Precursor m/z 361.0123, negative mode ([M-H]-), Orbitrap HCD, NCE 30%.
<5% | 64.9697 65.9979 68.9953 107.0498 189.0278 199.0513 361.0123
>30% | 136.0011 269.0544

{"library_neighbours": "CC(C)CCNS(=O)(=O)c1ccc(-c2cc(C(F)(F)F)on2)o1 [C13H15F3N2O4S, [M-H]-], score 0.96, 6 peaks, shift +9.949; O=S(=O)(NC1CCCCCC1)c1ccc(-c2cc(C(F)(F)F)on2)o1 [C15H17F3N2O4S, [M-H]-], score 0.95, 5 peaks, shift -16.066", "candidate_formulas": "C12H12Cl2N4O5 (+3.0 ppm), C13H9F3N2O5S (+3.2 ppm), C10H8ClFN6O6 (+4.9 ppm); 90 CHNOPSFCl formulas within 5 ppm", "formula": "C13H9F3N2O5S", "groups": "sulfonamide, furan, trifluoromethyl", "smiles": "O=S(=O)(NCc1ccco1)c1ccc(-c2cc(C(F)(F)F)on2)o1", "name": "N-[(FURAN-2-YL)METHYL]-5-[5-(TRIFLUOROMETHYL)-1,2-OXAZOL-3-YL]FURAN-2-SULFONAMIDE"}
